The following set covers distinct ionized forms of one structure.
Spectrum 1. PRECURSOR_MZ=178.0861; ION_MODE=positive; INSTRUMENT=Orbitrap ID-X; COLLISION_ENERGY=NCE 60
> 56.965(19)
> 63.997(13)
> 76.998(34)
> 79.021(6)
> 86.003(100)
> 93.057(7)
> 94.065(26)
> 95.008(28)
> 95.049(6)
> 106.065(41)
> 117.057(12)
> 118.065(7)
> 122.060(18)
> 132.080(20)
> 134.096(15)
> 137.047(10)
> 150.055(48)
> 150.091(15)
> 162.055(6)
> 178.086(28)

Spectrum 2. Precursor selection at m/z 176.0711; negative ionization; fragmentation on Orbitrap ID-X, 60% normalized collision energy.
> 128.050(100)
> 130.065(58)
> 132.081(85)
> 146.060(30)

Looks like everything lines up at 177.0788 from 178.0861 as [M+H]+, 177.0784 from 176.0711 as [M-H]- neutral.
Formula: C10H11NO2
Fragments: from the [M+H]+ precursor, 150.055 C8H8NO2+; 132.080 C9H10N+; 122.060 C7H8NO+; 106.065 C7H8N+; 94.065 C6H8N+
Smiles: O=C(O)c1ccnc2c1CCCC2
